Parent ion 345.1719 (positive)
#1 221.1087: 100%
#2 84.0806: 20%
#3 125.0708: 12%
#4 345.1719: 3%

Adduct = [M+H]+
Formula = C18H21FN4O2
Smiles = Cc1cc(OC2CCCN(C(=O)Nc3ccc(F)cc3)C2)nc(C)n1
Instrument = Orbitrap ID-X
Collision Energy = NCE 15
